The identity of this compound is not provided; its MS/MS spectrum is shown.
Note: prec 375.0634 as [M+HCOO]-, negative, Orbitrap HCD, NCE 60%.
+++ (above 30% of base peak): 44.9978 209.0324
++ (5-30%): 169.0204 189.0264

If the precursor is [M+HCOO]-, then M = 375.0634 - 44.9982 = 330.0652 Da.
Taking C14H13F3N2O2S from the 51 candidates at 5 ppm (+0.6 ppm error, RDBE 8).
Explaining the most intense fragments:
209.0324 C10H4F3N2-, loss of C5H10O4S
189.0264 C10H3F2N2-, loss of C5H11FO4S
169.0204 C10H2FN2-, loss of C5H12F2O4S
Assigned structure CC(CS(C)(=O)=O)n1ccc2c(C(F)(F)F)c(C#N)ccc21; molecular formula C14H13F3N2O2S.
